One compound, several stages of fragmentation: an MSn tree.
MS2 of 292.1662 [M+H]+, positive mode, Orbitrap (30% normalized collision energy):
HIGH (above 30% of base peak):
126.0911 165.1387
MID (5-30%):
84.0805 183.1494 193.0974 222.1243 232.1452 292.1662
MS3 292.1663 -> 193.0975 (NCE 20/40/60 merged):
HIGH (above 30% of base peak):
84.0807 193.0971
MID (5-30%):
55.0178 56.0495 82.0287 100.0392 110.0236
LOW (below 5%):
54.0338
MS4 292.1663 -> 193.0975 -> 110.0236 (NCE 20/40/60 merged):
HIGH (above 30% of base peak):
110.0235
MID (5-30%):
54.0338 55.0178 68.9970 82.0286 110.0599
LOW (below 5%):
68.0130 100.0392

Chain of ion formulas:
C15H22N3O3+ -(C5H9NO)-> C10H13N2O2+ -(C5H9N)-> C5H4NO2+
{"formula": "C15H21N3O3", "smiles": "o1ccc(CC(=O)N2CCCC2CN(C(C)=O)C2CC2)n1"}
